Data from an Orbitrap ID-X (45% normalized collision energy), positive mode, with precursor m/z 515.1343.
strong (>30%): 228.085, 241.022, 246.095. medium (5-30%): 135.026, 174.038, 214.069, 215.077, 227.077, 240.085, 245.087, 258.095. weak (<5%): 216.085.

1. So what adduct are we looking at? [M+H]+
2. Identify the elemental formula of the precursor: C25H22F3N4O3S+
3. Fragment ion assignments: 258.095 C15H16NOS+, 246.095 C14H16NOS+, 241.022 C10H4F3N2O2+
4. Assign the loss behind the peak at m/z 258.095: C10H6F3N3O2
5. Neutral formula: C25H21F3N4O3S
6. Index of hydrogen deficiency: 16
7. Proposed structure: O=C(NCC1(c2nc(-c3ccccc3)cs2)CCOCC1)c1cccc(-c2noc(C(F)(F)F)n2)c1
